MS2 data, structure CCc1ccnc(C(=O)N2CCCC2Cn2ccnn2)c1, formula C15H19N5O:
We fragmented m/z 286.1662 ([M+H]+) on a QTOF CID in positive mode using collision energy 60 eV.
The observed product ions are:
<mzs>77.0388 79.0544 106.0655</mzs>
<intensities>45 40 100</intensities>
Collision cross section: 162.7
